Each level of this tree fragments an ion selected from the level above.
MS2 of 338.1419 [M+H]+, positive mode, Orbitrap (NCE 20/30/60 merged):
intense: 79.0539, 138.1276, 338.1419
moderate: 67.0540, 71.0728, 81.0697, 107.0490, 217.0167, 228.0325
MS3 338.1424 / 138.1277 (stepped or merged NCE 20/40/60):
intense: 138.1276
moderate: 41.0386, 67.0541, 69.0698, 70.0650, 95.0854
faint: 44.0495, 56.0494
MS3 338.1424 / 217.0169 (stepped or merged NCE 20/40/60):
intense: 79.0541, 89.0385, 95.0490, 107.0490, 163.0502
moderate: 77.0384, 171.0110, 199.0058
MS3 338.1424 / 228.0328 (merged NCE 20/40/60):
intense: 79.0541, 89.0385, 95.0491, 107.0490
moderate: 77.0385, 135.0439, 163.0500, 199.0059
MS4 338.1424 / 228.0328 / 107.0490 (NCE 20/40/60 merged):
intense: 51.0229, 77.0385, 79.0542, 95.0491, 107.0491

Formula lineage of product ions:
C17H24NO4S+, minus C8H8O4S gives C9H16N+
C17H24NO4S+, minus C8H14 gives C9H10NO4S+, minus C2H3NO3S gives C7H7O+
FORMULA: C17H23NO4S
SMILES: O=C(O)Cc1cccc(S(=O)(=O)N2CCC(C3CCCC3)C2)c1
